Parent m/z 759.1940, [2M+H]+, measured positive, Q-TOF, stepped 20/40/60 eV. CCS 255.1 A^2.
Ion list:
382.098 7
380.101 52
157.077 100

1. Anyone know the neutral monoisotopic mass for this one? 379.0925
2. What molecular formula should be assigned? C19H17N5S2
3. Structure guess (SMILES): c1csc(-c2nnc(SCc3ccc(-n4cccn4)cc3)n2C2CC2)c1
